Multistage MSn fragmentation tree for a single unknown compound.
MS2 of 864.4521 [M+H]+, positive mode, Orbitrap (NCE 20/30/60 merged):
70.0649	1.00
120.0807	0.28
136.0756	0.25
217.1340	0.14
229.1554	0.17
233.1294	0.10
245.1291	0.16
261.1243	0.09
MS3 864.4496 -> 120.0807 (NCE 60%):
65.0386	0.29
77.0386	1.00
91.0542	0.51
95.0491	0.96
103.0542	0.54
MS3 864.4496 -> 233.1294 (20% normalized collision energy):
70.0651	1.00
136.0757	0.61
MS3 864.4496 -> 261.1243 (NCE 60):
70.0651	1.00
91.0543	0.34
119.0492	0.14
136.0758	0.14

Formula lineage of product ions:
C44H62N7O11+ -(C36H52N6O11)-> C8H10N+
C44H62N7O11+ -(C31H45N5O9)-> C13H17N2O2+
C44H62N7O11+ -(C30H45N5O8)-> C14H17N2O3+
Formula: C44H61N7O11
Class: Organic acids and derivatives > Carboxylic acids and derivatives > Amino acids, peptides, and analogues
Name: H-Tyr-Pro-Phe-Val-Glu-Pro-Ile-OH
Smiles: CCC(C)C(NC(=O)C1CCCN1C(=O)C(CCC(=O)O)NC(=O)C(NC(=O)C(Cc1ccccc1)NC(=O)C1CCCN1C(=O)C(N)Cc1ccc(O)cc1)C(C)C)C(=O)O
